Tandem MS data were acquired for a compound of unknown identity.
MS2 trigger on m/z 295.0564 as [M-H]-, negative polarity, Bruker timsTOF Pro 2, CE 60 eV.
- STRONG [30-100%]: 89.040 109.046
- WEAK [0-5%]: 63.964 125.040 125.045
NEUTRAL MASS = 296.0631
PRECURSOR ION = C13H12FN2O3S-
FRAGMENTS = 109.046 C7H6F-; 89.040 C7H5-; 63.964 O2S-
FORMULA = C13H13FN2O3S
RDBE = 8
GROUPS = sulfonamide, benzene ring, aryl fluoride
SMILES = Cc1ccc(S(=O)(=O)Nc2nocc2C2CC2)cc1F
